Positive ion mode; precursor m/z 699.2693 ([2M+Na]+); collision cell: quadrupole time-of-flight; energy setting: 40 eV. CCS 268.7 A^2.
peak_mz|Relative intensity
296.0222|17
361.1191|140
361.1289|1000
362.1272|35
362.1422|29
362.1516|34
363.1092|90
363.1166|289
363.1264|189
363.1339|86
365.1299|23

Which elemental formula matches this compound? C17H23ClN2O3. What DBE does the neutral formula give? 7.
